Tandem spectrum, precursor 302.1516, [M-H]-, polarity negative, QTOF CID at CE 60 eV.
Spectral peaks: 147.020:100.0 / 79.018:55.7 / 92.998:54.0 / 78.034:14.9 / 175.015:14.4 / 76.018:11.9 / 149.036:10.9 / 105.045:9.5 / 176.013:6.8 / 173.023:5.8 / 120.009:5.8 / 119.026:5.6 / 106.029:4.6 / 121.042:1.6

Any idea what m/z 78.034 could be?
C5H4N-
Which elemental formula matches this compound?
C16H21N3O3
Double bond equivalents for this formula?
8
Groups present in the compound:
amide; furan; pyrimidine; long alkyl chain
Which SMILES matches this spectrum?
Cc1oc2nc[nH]c(=O)c2c1C(=O)NC1CCCCCCC1
